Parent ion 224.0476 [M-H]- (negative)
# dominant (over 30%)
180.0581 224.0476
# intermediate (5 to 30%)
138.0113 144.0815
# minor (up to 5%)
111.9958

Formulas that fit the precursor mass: C9H8FN3O3 (-0.4 ppm), C7H10F3N3S (+0.5 ppm), C10H12NO3P (-2.7 ppm), C11H12ClNO2 (-3.5 ppm), C12H7N3O2 (+4.7 ppm); 6 CHNOPSFCl formulas within 5 ppm
What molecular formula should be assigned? C11H12ClNO2
Give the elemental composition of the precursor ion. C11H11ClNO2-
What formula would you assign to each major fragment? 180.0581 C10H11ClN-; 144.0815 C10H10N-; 138.0113 C7H5ClN-
Neutral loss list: CO2 (carbon dioxide) to 180.0581
Elucidated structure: CC1(C)C(C(=O)O)C1c1ccncc1Cl
Instrument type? Orbitrap ID-X
Energy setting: NCE 20/30/60 merged
